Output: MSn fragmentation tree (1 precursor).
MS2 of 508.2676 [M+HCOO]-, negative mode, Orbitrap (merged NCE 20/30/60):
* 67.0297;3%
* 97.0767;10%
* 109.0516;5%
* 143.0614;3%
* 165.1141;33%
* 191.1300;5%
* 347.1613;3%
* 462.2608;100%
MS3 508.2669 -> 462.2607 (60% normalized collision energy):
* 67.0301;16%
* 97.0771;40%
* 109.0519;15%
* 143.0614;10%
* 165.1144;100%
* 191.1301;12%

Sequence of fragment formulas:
C26H34N7O4- -(CH2O2)-> C25H32N7O2-
Formula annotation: C25H33N7O2
In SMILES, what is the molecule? CCCCNc1ncc(C(=O)NCc2ccc(-n3ccnc3)cc2)c(NC2CCC(O)CC2)n1
